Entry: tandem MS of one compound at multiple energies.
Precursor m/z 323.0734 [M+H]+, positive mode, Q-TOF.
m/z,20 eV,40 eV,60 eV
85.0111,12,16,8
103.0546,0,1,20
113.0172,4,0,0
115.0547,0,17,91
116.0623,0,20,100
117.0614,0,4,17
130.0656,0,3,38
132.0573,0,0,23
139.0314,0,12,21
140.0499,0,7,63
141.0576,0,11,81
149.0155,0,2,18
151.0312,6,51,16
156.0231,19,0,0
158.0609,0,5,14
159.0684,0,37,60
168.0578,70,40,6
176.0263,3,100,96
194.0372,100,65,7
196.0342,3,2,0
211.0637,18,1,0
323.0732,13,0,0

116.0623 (C9H8+) becomes the base peak at high energy, while 194.0372 (C10H9ClNO+) holds that role at low energy.
Which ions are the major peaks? 211.0637 C10H12ClN2O+; 194.0372 C10H9ClNO+; 176.0263 C10H7ClN+; 168.0578 C9H11ClN+; 158.0609 C10H8NO+; 156.0231 C5H6N3OS+; 151.0312 C9H8Cl+; 149.0155 C9H6Cl+
Determine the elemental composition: C14H15ClN4OS
Molecular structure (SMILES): CC(NC(=O)N1CCc2cc(Cl)ccc2C1)c1csnn1
